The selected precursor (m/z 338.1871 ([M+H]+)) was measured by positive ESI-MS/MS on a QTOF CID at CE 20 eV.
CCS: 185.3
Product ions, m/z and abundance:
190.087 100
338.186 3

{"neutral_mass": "337.1790", "precursor_ion": "C20H24N3O2+", "fragments": "190.087 C11H12NO2+", "formula": "C20H23N3O2", "groups": "amide, aniline nitrogen, benzene ring, pyridine, morpholine", "smiles": "O=C(c1ccc(N2CCOCC2)cc1)N(Cc1ccccn1)C1CC1"}
